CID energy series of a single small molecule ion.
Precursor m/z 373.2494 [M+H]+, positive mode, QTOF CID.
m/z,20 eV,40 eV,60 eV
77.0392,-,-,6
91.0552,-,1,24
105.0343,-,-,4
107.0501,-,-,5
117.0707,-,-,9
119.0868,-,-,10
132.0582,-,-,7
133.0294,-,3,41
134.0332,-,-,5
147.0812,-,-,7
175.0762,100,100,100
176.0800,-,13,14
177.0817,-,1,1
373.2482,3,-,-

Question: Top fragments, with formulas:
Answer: 175.0762 C11H11O2+; 133.0294 C8H5O2+; 91.0552 C7H7+
Question: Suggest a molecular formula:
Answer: C22H32N2O3
Question: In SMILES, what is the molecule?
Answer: CC1CN(C(=O)C(C)(C)C)CC(C)N1C(=O)c1ccc2c(c1)CC(C)(C)O2
